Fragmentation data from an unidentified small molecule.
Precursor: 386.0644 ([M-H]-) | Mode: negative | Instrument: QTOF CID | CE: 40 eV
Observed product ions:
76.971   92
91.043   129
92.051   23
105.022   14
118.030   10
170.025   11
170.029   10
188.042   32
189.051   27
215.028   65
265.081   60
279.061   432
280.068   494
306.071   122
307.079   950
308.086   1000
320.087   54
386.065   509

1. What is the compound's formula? C18H17N3O3S2
2. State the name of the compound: N-(2-cyclopropyl-1,3-benzothiazol-6-yl)-3-methanesulfonamidobenzamide
3. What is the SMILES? CS(=O)(=O)Nc1cccc(C(=O)Nc2ccc3nc(C4CC4)sc3c2)c1
